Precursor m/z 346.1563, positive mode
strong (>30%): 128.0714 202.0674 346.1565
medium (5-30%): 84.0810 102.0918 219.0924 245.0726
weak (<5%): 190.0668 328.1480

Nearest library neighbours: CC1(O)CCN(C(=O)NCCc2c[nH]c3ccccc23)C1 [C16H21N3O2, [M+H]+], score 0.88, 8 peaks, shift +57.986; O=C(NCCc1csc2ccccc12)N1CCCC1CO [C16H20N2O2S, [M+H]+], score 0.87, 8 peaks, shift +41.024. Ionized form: [M+H-CH3OH]+. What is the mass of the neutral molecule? 377.1739. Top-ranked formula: C22H23N3O3. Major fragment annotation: 245.0726 C16H9N2O+, 219.0924 C15H11N2+, 190.0668 C14H8N+, 128.0714 C6H10NO2+, 84.0810 C5H10N+. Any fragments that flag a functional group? 84.0810 = tetrahydropyridinium (piperidine type). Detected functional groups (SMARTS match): amide; alcohol; methoxy; benzene ring; piperidine; pyrrolidine; imidazole. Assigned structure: COc1ccccc1Cn1cnc2cc(C(=O)N3CC4C(CO)C4C3)ccc21. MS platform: Bruker timsTOF Pro 2. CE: 20 eV. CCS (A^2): 185.2.
